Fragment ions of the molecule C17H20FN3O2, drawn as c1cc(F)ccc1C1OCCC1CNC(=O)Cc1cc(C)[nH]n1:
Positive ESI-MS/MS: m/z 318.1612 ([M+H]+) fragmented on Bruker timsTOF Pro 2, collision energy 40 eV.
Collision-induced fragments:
93.058:30 95.061:999 109.045:33 119.061:45 120.069:22 123.056:958 133.045:53 146.053:255 152.083:36 161.077:121
